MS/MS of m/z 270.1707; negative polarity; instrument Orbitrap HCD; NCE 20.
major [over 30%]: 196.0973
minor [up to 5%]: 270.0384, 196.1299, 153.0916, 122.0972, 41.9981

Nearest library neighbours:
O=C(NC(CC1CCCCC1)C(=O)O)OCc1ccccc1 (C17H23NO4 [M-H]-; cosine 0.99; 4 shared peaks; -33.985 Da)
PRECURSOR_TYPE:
[M-H]-
Candidate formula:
C14H25NO4
Note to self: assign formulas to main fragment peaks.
196.0973 C10H14NO3-, 41.9981 CNO-
Anyone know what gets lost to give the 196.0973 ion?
C4H10O
What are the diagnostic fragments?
41.9981 = cyanate
Count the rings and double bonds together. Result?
3
Functional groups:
carboxylic acid, carbamate
Which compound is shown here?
Boc-dl-cha-oh
Structural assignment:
CC(C)(C)OC(=O)NC(CC1CCCCC1)C(=O)O
